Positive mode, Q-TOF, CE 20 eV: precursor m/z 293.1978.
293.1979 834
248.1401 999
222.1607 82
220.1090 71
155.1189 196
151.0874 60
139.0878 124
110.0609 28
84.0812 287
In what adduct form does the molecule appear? [M+H]+. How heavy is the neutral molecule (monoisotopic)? 292.1899. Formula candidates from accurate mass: C8H24N10S (-0.3 ppm), C15H24N4O2 (+2.0 ppm), C14H28O6 (+6.6 ppm), C12H28N4O2S (-9.5 ppm); 10 CHNOPSFCl formulas within 10 ppm. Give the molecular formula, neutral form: C15H24N4O2. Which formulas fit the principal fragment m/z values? 248.1401 C13H18N3O2+; 155.1189 C8H15N2O+; 84.0812 C5H10N+. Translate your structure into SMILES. CCNC(=O)N1CCC(Nc2cccc(OCC)n2)CC1.
